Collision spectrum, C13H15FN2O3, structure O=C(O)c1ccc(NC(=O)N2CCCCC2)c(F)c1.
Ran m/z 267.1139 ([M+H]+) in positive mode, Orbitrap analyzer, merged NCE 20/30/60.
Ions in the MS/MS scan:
**W, ≤ 5 %** 84.0805 [C5H10N+], 106.0284 [C6H4NO+], 126.0346 [C6H5FNO+], 154.0295 [C7H5FNO2+]
**M, 5–30 %** 41.0384 [C3H5+], 138.0347 [C7H5FNO+]
**S, > 30 %** 69.0696 [C5H9+], 86.0961 [C5H12N+], 112.0754 [C6H10NO+], 267.1137 [C13H16FN2O3+]
